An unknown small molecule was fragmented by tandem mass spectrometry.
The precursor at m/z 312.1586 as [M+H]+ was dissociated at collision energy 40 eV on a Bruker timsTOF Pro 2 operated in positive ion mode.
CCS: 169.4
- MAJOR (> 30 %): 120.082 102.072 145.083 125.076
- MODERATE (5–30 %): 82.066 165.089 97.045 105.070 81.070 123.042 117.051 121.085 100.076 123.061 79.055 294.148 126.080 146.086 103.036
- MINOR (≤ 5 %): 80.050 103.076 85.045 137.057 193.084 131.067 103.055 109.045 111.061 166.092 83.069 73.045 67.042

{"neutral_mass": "311.1508", "precursor_ion": "C14H22F4NO2+", "fragments": "145.083 C8H11F2+; 125.076 C8H10F+; 120.082 C5H11FNO+; 102.072 C5H9FN+; 82.066 C5H8N+", "formula": "C14H21F4NO2", "rdbe": "3", "groups": "amide; alcohol; pyrrolidine; trifluoromethyl", "smiles": "O=C(CC1CCC(C(F)(F)F)CC1)N1CC(F)CC1CO"}
